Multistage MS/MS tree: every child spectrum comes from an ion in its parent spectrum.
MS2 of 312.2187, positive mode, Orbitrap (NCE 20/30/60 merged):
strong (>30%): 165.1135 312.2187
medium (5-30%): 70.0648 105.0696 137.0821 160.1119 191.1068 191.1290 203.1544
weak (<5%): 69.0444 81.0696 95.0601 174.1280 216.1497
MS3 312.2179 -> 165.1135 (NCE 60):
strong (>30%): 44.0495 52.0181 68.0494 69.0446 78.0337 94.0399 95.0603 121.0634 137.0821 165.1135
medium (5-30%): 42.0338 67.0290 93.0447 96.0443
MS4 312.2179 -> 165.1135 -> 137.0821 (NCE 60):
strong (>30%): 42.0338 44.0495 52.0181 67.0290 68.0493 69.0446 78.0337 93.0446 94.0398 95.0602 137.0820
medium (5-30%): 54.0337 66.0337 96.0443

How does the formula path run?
C18H26N5+ -(C10H13N)-> C8H13N4+ -(C2H4)-> C6H9N4+
Adduct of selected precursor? [M+H]+. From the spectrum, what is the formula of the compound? C18H25N5. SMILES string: CCNc1ccnc(N2CCN(CCc3ccccc3)CC2)n1.
